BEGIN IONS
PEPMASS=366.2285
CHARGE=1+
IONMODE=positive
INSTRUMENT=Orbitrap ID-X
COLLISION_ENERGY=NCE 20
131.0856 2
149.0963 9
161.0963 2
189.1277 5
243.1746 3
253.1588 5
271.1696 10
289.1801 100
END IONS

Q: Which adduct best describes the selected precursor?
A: [M+NH4]+
Q: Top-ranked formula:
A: C20H28O5
Q: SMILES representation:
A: C(C=CCC)C1C(=O)C=CC1(CCCCC1CCC(=O)O1)OC(C)=O
